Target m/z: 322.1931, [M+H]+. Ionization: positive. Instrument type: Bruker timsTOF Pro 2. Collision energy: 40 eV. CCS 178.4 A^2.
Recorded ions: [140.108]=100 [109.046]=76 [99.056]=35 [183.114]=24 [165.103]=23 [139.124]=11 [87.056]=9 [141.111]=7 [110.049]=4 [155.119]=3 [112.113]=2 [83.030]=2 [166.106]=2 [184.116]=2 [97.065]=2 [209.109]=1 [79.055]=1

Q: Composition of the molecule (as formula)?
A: C17H24FN3O2
Q: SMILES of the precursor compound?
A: CN(Cc1ccc(F)cc1)C(=O)NCCN1CCCCCC1=O
